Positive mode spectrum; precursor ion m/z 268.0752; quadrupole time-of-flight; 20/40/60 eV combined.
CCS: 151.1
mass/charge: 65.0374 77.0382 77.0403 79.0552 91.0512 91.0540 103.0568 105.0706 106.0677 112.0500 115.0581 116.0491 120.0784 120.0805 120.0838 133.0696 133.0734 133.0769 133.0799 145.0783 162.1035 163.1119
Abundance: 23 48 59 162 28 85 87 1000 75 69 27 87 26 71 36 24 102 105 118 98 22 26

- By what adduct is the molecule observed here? [M+H]+
- Monoisotopic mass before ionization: 267.0678
- Report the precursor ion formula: C11H14N3O3S+
- Product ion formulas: 105.0706 C8H9+, 91.0540 C7H7+, 79.0552 C6H7+, 77.0382 C6H5+
- Formula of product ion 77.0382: C6H5+
- Neutral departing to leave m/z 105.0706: C3H5N3O3S
- Signature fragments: 91.0540 = benzyl/tropylium; 77.0382 = phenyl
- Elemental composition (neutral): C11H13N3O3S
- Rings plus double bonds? 7
- Notes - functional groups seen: aniline nitrogen, sulfonamide, benzene ring
- Report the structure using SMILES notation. O=S(=O)(Cc1cccc(C)c1)Nc1noc(C)n1
- Exam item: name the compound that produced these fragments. N-(5-methyl-1,2,4-oxadiazol-3-yl)-1-(3-methylphenyl)methanesulfonamide
